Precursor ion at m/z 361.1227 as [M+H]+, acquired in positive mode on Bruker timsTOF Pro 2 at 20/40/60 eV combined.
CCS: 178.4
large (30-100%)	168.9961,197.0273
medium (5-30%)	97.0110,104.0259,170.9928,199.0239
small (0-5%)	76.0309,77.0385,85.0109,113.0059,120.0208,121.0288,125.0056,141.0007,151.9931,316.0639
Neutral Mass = 360.1144
Formula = C18H20N2O4S
Precursor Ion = C18H21N2O4S+
Fragments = 197.0273 C9H9O3S+, 168.9961 C7H5O3S+, 151.9931 C7H4O2S+, 141.0007 C6H5O2S+, 113.0059 C5H5OS+, 104.0259 C7H4O+, 97.0110 C5H5S+, 76.0309 C6H4+
Smiles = CCNC(=O)c1cccc(NC(=O)c2ccccc2S(=O)(=O)CC)c1
